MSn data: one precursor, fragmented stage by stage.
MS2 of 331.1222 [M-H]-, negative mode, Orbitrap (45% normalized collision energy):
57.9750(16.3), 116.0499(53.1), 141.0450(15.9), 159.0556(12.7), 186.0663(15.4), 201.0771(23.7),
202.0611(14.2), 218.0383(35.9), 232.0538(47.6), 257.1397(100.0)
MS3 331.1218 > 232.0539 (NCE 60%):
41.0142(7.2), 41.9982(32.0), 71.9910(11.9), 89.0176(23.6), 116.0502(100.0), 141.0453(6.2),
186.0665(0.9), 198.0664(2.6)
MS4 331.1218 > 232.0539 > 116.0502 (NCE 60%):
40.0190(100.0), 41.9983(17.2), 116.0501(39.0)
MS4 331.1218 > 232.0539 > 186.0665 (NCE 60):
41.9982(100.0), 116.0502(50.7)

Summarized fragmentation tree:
C16H19N4O2S- -(C5H9NO)-> C11H10N3OS- -(CH2S)-> C10H8N3O-
Formula: C16H20N4O2S
Smiles: CC(C)(C)NC(=O)CSc1nc(=O)c(-c2ccccc2)c(N)[nH]1
